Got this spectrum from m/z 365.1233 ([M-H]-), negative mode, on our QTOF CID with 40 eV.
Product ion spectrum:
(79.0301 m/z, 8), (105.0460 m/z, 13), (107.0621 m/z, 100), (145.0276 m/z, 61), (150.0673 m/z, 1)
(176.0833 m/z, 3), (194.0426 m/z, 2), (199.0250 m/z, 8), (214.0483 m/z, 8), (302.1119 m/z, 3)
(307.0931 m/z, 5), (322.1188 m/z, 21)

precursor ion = C17H16F3N4O2-
fragments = 322.1188 C16H15F3N3O-, 145.0276 C7H4F3-, 105.0460 C6H5N2-
formula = C17H17F3N4O2
smiles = c1(C(F)(F)F)cccc(C(C)(NC(=O)c2cnn3c2CCC3)C(N)=O)c1
